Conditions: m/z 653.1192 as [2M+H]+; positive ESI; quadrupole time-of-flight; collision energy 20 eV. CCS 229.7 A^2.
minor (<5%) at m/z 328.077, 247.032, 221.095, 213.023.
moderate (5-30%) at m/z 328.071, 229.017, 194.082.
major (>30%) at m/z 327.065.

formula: C13H14N2O6S
fragments: 327.065 C13H15N2O6S+
name: 2-{4-methoxy-3-[(5-methyl-1,2-oxazol-4-yl)sulfamoyl]phenyl}acetic acid
smiles: COc1ccc(CC(=O)O)cc1S(=O)(=O)Nc1cnoc1C
